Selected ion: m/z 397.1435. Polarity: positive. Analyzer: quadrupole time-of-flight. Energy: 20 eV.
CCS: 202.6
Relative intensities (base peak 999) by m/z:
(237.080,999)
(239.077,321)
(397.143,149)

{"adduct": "[M+H]+", "formula": "C21H21ClN4O2", "precursor_ion": "C21H22ClN4O2+", "fragments": "237.080 C12H14ClN2O+", "groups": "amide, tertiary amine, benzene ring, piperazine, aryl chloride", "smiles": "Cc1ccccc1-c1nnc(CN2CCN(C(=O)c3cccc(Cl)c3)CC2)o1"}
